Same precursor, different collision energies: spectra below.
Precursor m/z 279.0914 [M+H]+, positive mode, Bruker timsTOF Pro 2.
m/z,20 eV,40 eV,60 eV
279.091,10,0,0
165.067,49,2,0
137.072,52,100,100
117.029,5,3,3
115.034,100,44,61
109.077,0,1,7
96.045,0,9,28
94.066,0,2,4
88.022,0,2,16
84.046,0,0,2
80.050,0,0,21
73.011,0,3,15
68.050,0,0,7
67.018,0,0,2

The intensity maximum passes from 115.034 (C4H7N2S+) at low energy to 137.072 (C7H9N2O+) at high energy.
1. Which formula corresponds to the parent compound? C12H14N4O2S
2. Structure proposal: Cc1csc(NC(=O)Cc2c(C)nc(C)[nH]c2=O)n1
3. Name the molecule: 2-(2,4-dimethyl-6-oxo-1,6-dihydropyrimidin-5-yl)-N-(4-methyl-1,3-thiazol-2-yl)acetamide
